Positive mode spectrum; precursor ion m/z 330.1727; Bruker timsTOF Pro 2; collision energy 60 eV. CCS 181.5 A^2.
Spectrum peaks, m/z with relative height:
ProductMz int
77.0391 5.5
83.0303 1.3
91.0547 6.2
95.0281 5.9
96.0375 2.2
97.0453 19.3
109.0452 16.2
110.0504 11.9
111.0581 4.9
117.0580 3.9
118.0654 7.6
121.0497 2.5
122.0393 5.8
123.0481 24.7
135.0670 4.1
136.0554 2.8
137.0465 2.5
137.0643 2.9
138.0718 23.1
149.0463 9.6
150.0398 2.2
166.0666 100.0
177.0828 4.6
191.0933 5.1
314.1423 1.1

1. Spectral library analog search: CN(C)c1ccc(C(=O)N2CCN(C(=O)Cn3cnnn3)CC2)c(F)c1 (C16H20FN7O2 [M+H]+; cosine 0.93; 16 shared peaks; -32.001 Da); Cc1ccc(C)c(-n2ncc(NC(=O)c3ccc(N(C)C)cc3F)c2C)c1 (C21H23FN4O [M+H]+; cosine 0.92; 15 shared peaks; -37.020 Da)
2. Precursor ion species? [M+H]+
3. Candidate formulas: C17H20FN5O (+0.7 ppm), C15H25FN3O2P (-4.3 ppm), C11H25ClFN5O3 (+7.4 ppm); 35 CHNOPSFCl formulas within 10 ppm
4. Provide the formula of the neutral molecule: C17H20FN5O
5. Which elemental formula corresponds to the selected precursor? C17H21FN5O+
6. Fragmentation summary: 166.0666 C9H9FNO+, 149.0463 C6H5N4O+, 138.0718 C8H9FN+, 123.0481 C7H6FN+, 118.0654 C8H8N+, 109.0452 C7H6F+, 97.0453 C6H6F+, 95.0281 C6H4F+
7. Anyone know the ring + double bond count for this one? 10
8. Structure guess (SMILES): CN(C)c1ccc(C(=O)Nc2cncnc2N2CCCC2)c(F)c1
9. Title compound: 4-(dimethylamino)-2-fluoro-N-[4-(pyrrolidin-1-yl)pyrimidin-5-yl]benzamide
